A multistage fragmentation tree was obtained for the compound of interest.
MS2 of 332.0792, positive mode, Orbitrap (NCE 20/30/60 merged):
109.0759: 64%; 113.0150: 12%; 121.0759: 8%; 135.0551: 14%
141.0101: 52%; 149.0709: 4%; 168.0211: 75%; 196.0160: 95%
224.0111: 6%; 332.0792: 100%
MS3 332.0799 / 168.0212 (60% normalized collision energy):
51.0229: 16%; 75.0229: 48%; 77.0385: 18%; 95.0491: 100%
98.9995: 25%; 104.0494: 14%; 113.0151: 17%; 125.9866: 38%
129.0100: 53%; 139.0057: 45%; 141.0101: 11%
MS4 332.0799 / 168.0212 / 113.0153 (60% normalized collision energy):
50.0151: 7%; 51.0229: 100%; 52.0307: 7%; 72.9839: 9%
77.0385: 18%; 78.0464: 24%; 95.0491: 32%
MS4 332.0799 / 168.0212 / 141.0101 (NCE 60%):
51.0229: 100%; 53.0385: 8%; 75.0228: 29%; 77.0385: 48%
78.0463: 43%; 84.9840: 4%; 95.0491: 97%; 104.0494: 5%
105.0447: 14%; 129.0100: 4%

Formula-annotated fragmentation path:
C16H15ClN3O3+, minus C8H8N2O2 gives C8H7ClNO+, minus C2HNO gives C6H6Cl+
C16H15ClN3O3+, minus C8H8N2O2 gives C8H7ClNO+, minus CHN gives C7H6ClO+
adduct: [M+H]+
formula: C16H14ClN3O3
smiles: Cc1ccncc1NC(=O)CN1C(=O)COc2ccc(Cl)cc21
